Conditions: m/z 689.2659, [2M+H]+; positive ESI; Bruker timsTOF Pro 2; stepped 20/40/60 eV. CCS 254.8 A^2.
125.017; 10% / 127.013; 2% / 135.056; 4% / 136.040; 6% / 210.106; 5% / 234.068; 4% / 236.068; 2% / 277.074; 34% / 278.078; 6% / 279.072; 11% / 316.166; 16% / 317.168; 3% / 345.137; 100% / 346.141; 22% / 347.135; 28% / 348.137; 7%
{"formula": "C19H21ClN2O2", "groups": "amide; benzene ring; pyridine; aryl chloride", "smiles": "Cc1cc(=O)c(C(=O)N(Cc2ccccc2Cl)C2CCCC2)c[nH]1"}
